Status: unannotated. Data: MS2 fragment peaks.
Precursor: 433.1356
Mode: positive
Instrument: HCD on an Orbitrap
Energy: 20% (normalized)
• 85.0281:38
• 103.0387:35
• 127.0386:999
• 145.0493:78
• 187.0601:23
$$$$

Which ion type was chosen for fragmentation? [M+H]+. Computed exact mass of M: 432.1268. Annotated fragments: 145.0493 C6H9O4+, 127.0386 C6H7O3+, 103.0387 C4H7O3+, 85.0281 C4H5O2+. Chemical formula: C18H24O12. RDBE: 7. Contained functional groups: carboxylic acid, ester, alcohol, glycoside. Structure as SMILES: Cc1occc(=O)c1OC1OC(COC(=O)CC(C)(O)CC(=O)O)C(O)C(O)C1O. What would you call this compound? Licoagroside B. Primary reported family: Fabaceae.
